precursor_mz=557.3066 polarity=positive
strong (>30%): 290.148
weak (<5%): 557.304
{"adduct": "[2M+Na]+", "formula": "C13H21N3O3", "precursor_ion": "C26H42N6NaO6+", "fragments": "290.148 C13H21N3NaO3+", "instrument": "Bruker timsTOF Pro 2", "collision_energy": "20 eV", "ccs": "250.6"}
